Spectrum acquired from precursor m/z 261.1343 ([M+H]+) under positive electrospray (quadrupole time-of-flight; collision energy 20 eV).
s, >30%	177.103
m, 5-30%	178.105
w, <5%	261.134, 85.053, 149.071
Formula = C13H16N4O2
Precursor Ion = C13H17N4O2+
Smiles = Cc1noc(C2COCCN2Cc2ccccn2)n1
Name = 3-(3-methyl-1,2,4-oxadiazol-5-yl)-4-[(pyridin-2-yl)methyl]morpholine
